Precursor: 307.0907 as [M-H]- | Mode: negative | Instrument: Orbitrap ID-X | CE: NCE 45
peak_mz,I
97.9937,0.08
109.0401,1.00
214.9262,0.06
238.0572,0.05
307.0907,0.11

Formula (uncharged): C18H16N2OS
double_bond_equivalents: 12
Suggested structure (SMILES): O=C(Nc1ncc(Cc2cccc3ccccc23)s1)C1CC1
